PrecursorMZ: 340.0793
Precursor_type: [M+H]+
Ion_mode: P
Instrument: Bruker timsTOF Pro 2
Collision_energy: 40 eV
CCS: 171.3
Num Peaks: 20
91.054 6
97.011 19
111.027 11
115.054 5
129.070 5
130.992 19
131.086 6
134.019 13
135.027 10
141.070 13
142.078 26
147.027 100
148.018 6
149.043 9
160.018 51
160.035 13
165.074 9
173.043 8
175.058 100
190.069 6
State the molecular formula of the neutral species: C14H17N3O3S2. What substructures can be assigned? sulfonamide, piperidine, thiophene, imidazole. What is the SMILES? O=S(=O)(c1ncc[nH]1)N1CCC2(CC1)OCCc1ccsc12.
